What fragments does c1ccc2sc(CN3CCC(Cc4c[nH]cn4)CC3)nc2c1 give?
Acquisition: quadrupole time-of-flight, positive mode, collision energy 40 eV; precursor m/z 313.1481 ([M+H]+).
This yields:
"m/e","Relative"
"178.1351","100"
"135.0964","18"
"135.0918","59"
"96.0827","28"
Collision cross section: 167.9
